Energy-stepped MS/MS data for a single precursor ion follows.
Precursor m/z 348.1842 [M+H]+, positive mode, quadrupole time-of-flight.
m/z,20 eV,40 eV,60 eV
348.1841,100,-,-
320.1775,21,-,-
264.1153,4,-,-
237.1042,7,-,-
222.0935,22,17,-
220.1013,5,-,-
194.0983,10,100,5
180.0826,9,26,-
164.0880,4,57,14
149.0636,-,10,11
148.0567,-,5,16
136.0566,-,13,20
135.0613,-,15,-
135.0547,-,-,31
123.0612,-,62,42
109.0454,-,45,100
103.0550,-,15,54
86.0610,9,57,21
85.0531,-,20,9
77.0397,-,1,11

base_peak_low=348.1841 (C17H23FN5O2+); base_peak_high=109.0454 (C7H6F+)
{"formula": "C17H22FN5O2", "smiles": "CC(C)(C)c1nnnn1CC(=O)N1CCOC(c2ccc(F)cc2)C1", "name": "2-(5-tert-butyl-1H-1,2,3,4-tetrazol-1-yl)-1-[2-(4-fluorophenyl)morpholin-4-yl]ethan-1-one"}
